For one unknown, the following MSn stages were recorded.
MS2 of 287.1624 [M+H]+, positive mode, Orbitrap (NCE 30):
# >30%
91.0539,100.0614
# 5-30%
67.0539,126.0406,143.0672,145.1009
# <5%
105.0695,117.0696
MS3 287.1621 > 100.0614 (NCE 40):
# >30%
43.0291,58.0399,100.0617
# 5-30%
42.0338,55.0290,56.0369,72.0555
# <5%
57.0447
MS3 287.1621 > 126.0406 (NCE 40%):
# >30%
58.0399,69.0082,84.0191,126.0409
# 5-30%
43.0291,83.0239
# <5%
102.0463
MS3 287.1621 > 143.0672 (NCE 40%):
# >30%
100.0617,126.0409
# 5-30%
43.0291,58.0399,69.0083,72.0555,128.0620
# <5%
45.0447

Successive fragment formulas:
C14H19N6O+ -(C12H13NO)-> C2H6N5+
C14H19N6O+ -(C11H15N)-> C3H4N5O+
C14H19N6O+ -(C11H12)-> C3H7N6O+
Q: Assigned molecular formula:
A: C14H18N6O
Q: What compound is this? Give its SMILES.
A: Cn1nnc(NC(=O)NCC2CC(c3ccccc3)C2)n1
